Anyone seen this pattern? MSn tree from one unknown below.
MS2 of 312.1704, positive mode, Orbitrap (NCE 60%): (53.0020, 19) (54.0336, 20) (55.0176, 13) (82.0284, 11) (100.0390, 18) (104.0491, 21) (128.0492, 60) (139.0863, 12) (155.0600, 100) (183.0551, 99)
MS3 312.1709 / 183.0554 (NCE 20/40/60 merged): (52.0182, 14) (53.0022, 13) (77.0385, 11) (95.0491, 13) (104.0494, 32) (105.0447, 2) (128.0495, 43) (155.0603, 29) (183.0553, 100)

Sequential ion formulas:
C18H22N3O2+, minus C7H15NO gives C11H7N2O+
Which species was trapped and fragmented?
[M+H]+
Formula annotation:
C18H21N3O2
Best-matching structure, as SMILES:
CCN(CC1CCCO1)C(=O)c1cnc(-c2ccccc2)nc1
